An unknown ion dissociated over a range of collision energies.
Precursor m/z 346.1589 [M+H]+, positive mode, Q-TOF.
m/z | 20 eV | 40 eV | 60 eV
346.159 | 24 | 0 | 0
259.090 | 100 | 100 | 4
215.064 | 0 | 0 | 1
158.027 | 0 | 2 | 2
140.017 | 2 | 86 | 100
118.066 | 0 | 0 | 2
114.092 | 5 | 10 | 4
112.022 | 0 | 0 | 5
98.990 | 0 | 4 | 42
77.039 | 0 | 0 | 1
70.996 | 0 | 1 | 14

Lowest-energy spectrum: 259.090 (C14H15N2OS+) on top. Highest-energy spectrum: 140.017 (C6H6NOS+) on top.
1. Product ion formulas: 259.090 C14H15N2OS+; 140.017 C6H6NOS+; 114.092 C6H12NO+
2. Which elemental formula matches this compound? C18H23N3O2S
3. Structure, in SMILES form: Cc1nc(C(=O)N(CCN2CCOCC2)c2ccccc2)c(C)s1
